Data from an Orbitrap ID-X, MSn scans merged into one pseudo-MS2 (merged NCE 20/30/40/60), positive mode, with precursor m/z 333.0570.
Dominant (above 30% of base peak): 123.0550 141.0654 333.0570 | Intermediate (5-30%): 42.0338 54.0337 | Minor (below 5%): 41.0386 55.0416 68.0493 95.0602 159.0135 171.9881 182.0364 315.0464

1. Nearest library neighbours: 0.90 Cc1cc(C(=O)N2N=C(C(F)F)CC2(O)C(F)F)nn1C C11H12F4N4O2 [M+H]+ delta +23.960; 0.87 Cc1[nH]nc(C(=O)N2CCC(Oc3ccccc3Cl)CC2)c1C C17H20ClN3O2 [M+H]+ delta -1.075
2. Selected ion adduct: [M+H]+
3. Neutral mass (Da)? 332.0499
4. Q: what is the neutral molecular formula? C15H13ClN4OS
5. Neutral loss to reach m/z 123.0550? C9H7ClN2S
6. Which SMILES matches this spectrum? Cc1cn(C)nc1C(=O)Nc1nc(-c2ccc(Cl)cc2)cs1
